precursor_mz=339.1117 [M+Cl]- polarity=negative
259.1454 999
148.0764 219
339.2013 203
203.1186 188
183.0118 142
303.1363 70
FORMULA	C16H20N2O4
FRAGMENTS	259.1454 C15H19N2O2-; 203.1186 C12H15N2O-; 148.0764 C9H10NO-
SMILES	CCC(=O)Nc1cccc(C(=O)N2CCCC(C(=O)O)C2)c1
INSTRUMENT	Orbitrap ID-X
COLLISION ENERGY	NCE 45%
